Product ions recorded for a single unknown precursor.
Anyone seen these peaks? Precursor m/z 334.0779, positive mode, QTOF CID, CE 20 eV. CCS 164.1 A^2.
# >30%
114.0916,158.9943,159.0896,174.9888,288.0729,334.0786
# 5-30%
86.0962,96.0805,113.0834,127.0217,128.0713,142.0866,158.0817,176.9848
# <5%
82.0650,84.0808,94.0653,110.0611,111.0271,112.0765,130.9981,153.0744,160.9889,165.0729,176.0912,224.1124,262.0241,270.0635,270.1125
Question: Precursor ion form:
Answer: [M+H]+
Question: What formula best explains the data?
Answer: C13H19NO5S2
Question: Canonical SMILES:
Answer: Cc1cc(C)c(S(=O)(=O)N2CC(C)(C)OCC2C(=O)O)s1
